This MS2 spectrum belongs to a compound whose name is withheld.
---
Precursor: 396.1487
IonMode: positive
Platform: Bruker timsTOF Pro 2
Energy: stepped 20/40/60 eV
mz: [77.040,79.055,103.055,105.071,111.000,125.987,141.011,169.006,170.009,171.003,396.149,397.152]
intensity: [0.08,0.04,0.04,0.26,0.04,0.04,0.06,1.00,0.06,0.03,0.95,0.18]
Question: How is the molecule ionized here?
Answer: [M+H]+
Question: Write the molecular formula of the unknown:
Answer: C22H22ClN3O2
Question: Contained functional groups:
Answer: amide; methoxy; benzene ring; imidazole; aryl chloride
Question: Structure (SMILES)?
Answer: COc1ccc(C(=O)N2CCc3c(ncn3CCc3ccccc3)C2)cc1Cl
